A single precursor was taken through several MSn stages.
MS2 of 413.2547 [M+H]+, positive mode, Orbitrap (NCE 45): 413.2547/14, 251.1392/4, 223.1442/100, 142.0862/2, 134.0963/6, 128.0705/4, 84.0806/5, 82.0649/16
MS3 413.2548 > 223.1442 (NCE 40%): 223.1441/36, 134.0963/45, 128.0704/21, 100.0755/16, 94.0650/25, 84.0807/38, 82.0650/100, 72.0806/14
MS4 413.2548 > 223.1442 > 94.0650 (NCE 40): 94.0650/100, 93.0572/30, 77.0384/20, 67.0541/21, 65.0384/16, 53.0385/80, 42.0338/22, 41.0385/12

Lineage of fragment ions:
C23H33N4O3+ -(C11H14N2O)-> C12H19N2O2+ -(C6H11NO2)-> C6H8N+
1. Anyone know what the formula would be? C23H32N4O3
2. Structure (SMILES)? CN1CC2(CC3CCC(C2)N3CC(=O)N2CCN(c3ccccc3)CC2)OCC1=O
